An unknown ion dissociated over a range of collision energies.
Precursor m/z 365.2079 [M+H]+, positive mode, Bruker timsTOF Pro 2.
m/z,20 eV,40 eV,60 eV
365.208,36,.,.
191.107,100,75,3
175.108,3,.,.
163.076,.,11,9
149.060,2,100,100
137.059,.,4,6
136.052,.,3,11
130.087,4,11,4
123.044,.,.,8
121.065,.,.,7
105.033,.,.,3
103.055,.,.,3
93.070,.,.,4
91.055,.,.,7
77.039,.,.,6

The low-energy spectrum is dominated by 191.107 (C12H15O2+), the high-energy spectrum by 149.060 (C9H9O2+).
Question: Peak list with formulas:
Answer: 191.107 C12H15O2+; 163.076 C10H11O2+; 149.060 C9H9O2+; 136.052 C8H8O2+; 130.087 C6H12NO2+
Question: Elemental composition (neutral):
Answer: C19H28N2O5
Question: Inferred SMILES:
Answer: c12cc(C(NC(=O)CN3CC(O)CC3CO)C(C)C)ccc1OCCO2
